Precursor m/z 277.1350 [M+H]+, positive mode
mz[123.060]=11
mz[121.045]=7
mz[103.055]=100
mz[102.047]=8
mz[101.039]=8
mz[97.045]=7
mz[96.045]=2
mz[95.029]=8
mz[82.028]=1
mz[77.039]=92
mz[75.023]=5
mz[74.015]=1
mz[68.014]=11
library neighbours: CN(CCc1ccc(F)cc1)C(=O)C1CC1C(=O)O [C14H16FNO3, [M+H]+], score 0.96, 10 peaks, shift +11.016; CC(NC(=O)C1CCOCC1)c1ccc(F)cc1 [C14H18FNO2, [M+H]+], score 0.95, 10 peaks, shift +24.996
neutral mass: 276.1274
candidate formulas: C15H17FN2O2 (+1.1 ppm), C12H18F2N2O3 (-3.0 ppm), C10H17F5N2O (+5.9 ppm); 18 CHNOPSFCl formulas within 10 ppm
formula: C15H17FN2O2
fragments: 123.060 C8H8F+, 103.055 C8H7+, 102.047 C8H6+, 95.029 C6H4F+, 77.039 C6H5+
rdbe: 8
smiles: CCc1noc(C)c1C(=O)NC(C)c1cccc(F)c1
instrument: Bruker timsTOF Pro 2
collision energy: 60 eV
ccs: 162.6
